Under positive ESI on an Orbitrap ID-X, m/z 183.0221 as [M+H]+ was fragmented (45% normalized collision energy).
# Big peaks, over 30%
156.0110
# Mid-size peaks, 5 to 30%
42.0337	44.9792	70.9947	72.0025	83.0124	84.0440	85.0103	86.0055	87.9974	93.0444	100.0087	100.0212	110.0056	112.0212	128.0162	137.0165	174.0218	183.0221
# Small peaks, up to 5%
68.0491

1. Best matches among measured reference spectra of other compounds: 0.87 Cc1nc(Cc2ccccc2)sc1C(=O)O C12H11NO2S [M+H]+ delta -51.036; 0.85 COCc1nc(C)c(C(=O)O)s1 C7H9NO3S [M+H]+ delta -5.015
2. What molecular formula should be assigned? C7H6N2O2S
3. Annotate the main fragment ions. 137.0165 C6H5N2S+
4. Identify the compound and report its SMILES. Cc1c(C(=O)O)sc2cncn12
